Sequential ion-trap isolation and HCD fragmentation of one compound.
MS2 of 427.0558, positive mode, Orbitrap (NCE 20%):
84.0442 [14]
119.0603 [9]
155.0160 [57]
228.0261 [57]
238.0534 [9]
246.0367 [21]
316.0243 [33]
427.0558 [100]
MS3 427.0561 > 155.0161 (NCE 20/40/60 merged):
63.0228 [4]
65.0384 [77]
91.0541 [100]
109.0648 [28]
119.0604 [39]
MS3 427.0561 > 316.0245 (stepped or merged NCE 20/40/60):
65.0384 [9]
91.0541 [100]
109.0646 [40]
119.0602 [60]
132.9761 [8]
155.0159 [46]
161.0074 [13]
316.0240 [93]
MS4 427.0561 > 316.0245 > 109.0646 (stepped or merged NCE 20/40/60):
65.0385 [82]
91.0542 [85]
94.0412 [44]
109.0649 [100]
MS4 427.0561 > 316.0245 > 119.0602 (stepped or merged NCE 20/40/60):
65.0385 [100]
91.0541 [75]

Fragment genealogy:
C16H19N4O4S3+ -(C9H12N4O2S2)-> C7H7O2S+
Question: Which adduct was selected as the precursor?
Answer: [M+H]+
Question: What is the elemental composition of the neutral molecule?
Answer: C16H18N4O4S3
Question: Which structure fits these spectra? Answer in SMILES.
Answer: CCSc1nnc(NC(=O)C2CCC(=O)N2S(=O)(=O)c2ccc(C)cc2)s1
Question: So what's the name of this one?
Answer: N-[5-(ETHYLSULFANYL)-1,3,4-THIADIAZOL-2-YL]-1-(4-METHYLBENZENESULFONYL)-5-OXOPYRROLIDINE-2-CARBOXAMIDE
